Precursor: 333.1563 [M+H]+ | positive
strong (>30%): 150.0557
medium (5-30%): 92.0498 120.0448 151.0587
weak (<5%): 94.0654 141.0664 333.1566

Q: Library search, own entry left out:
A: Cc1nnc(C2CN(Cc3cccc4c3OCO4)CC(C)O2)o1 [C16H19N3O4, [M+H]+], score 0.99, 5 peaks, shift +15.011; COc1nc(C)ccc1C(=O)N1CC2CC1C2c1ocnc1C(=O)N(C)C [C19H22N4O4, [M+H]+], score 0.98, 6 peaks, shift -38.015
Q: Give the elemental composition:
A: C16H20N4O4
Q: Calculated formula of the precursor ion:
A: C16H21N4O4+
Q: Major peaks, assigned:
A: 150.0557 C8H8NO2+; 120.0448 C7H6NO+; 92.0498 C6H6N+
Q: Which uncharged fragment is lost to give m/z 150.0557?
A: C8H13N3O2
Q: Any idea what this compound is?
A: (2R,6R)-4-(2-methoxy-6-methylpyridine-3-carbonyl)-2-methyl-6-(3-methyl-1,2,4-oxadiazol-5-yl)morpholine
Q: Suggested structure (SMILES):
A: COc1nc(C)ccc1C(=O)N1CC(C)OC(c2nc(C)no2)C1
Q: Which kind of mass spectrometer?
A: Bruker timsTOF Pro 2
Q: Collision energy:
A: 20/40/60 eV combined
Q: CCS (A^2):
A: 176.3
